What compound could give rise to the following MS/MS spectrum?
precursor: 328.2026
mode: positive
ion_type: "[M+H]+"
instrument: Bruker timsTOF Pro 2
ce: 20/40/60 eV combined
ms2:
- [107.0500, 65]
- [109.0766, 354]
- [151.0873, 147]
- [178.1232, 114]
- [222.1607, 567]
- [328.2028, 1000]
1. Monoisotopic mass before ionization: 327.1947
2. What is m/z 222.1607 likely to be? C12H20N3O+
3. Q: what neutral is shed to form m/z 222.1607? C7H6O
4. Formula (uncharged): C19H25N3O2
5. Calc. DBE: 9
6. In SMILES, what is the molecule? Cc1n[nH]c(C)c1CCC(=O)N1Cc2ccccc2OC(C)(C)C1
